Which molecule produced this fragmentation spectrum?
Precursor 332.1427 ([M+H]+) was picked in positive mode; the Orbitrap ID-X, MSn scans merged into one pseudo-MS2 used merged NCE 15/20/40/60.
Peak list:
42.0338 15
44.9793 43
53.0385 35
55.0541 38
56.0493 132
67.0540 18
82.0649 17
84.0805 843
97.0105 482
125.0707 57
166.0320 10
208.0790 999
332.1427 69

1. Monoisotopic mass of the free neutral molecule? 331.1354
2. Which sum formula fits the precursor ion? C17H22N3O2S+
3. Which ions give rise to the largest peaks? 208.0790 C11H14NOS+; 97.0105 C5H5S+; 84.0805 C5H10N+
4. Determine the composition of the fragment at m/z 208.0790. C11H14NOS+
5. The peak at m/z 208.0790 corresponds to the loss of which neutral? C6H8N2O
6. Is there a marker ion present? 84.0805 = tetrahydropyridinium (piperidine type)
7. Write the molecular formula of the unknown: C17H21N3O2S
8. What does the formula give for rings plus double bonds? 9
9. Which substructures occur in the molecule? amide, piperidine, thiophene, pyrimidine
10. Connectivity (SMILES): Cc1cc(C)nc(OC2CCCN(C(=O)Cc3ccsc3)C2)n1
